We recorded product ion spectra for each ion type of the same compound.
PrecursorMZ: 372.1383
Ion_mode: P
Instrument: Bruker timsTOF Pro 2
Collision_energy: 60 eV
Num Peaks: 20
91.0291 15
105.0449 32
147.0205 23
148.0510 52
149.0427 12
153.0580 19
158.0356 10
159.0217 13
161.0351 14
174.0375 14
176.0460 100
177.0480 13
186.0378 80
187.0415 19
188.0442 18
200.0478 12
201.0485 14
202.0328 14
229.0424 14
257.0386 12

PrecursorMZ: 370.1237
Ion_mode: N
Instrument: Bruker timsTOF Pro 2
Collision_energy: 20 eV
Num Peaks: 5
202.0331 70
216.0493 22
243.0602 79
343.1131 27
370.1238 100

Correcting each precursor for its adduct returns 371.1310 from 372.1383 as [M+H]+, 371.1310 from 370.1237 as [M-H]-.
{"formula": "C19H21N3O3S", "fragments": "from the [M+H]+ precursor, 229.0424 C12H9N2OS+; 188.0442 C9H6N3O2+; 176.0460 C8H6N3O2+; 148.0510 C7H6N3O+; 105.0449 C6H5N2+", "smiles": "Cc1cc(-c2cc(C(=O)NCC3CCCO3)c3c(C)noc3n2)c(C)s1"}
